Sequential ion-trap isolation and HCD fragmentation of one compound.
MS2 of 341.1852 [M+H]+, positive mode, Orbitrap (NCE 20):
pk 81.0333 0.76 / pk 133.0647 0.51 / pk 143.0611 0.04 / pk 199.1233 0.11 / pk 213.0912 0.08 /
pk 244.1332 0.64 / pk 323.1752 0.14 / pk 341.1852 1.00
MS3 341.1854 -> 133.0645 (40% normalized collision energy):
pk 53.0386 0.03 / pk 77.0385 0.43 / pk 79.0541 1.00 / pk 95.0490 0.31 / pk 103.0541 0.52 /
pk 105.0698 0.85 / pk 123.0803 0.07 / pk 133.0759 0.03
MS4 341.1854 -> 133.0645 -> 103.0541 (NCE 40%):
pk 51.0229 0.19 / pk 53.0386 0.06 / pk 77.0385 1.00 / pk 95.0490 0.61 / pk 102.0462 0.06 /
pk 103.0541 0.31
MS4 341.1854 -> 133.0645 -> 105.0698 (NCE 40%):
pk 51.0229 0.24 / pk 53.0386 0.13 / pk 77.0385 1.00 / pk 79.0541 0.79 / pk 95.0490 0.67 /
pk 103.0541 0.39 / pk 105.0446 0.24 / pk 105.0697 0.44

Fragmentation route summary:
C20H25N2O3+ -(C11H16N2O2)-> C9H9O+ -(CH2O)-> C8H7+
C20H25N2O3+ -(C11H16N2O2)-> C9H9O+ -(CO)-> C8H9+
formula	C20H24N2O3
smiles	Cc1cc(C)cc(C(=O)N2CCCC(C(=O)NCc3ccco3)C2)c1
name	1-(3,5-DIMETHYLBENZOYL)-N-[(FURAN-2-YL)METHYL]PIPERIDINE-3-CARBOXAMIDE
